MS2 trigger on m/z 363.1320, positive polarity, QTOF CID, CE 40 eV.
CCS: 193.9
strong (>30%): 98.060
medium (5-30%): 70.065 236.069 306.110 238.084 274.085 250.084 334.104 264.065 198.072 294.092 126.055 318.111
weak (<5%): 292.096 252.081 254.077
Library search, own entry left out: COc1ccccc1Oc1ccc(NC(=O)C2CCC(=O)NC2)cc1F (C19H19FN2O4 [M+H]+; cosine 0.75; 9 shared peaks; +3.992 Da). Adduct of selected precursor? [M+H]+. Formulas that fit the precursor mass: C19H17F3N2O2 (+1.4 ppm), C12H22F3N2O5P (+8.0 ppm), C17H16F6N2 (+8.2 ppm), C24H17F3 (-9.7 ppm); 109 CHNOPSFCl formulas within 10 ppm. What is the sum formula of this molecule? C19H17F3N2O2. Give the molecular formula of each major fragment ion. 236.069 C13H9F3N+; 98.060 C5H8NO+; 70.065 C4H8N+. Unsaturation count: 11. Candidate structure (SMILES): O=C1CCC(C(=O)Nc2ccc(-c3ccccc3)c(C(F)(F)F)c2)CN1.
